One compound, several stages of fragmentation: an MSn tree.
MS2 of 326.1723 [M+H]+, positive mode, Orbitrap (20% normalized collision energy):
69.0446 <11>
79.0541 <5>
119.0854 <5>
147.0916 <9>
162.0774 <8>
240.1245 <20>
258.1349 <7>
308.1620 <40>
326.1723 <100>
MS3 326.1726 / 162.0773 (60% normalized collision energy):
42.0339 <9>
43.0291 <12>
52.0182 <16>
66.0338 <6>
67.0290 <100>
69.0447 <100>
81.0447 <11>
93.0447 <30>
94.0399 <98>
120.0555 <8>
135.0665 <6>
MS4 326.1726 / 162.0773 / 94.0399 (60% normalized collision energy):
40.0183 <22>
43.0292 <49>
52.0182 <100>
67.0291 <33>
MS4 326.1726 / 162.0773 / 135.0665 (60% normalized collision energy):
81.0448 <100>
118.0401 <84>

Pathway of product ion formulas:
C16H20N7O+, minus C9H12N2O gives C7H8N5+, minus C3H4N2 gives C4H4N3+
C16H20N7O+, minus C9H12N2O gives C7H8N5+, minus CHN gives C6H7N4+
{"formula": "C16H19N7O", "smiles": "OC1CC(Cn2cccn2)CC1Nc1nccc(-n2ccnc2)n1"}
